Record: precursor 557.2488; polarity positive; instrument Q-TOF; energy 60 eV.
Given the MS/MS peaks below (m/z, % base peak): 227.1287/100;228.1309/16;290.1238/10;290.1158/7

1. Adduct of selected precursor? [2M+Na]+
2. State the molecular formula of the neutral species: C14H21NO2S
